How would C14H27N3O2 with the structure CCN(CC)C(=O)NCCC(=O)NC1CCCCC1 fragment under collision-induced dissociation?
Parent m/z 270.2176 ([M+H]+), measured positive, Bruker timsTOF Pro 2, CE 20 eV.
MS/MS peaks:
mz           Rel. Int.    annotation
74.0972      10           C4H12N+
100.0759     9            C5H10NO+
115.0506     14           C4H7N2O2+
171.1132     27           C8H15N2O2+
197.1287     100          C10H17N2O2+
270.2179     10           C14H28N3O2+
